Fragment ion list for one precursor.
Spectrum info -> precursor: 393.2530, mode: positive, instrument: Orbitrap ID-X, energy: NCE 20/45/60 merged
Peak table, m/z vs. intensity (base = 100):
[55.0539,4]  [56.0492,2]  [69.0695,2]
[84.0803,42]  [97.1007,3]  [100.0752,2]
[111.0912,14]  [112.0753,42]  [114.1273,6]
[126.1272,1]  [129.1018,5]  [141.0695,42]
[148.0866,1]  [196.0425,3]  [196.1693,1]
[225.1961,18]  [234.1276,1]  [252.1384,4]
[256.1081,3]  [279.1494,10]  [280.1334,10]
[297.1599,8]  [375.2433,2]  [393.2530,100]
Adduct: [M+H]+
Neutral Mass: 392.2464
Precursor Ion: C25H33N2O2+
Fragments: 225.1961 C13H25N2O+, 141.0695 C11H9+, 112.0753 C6H10NO+, 111.0912 C6H11N2+, 84.0803 C5H10N+
Formula: C25H32N2O2
Smiles: O=C(NC1CCCCCC1)C1CCCN(C(=O)Cc2cccc3ccccc23)C1
Name: N-CYCLOHEPTYL-1-[2-(NAPHTHALEN-1-YL)ACETYL]PIPERIDINE-3-CARBOXAMIDE
